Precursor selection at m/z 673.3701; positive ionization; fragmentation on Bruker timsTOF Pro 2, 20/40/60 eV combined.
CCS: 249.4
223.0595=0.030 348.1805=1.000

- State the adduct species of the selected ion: [2M+Na]+
- What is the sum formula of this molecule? C18H23N5O
- Main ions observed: 348.1805 C18H23N5NaO+; 223.0595 C10H8N4NaO+
- Write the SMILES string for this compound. O=C(NCc1cccc(-n2cncn2)c1)N1CCCC2CCCC21
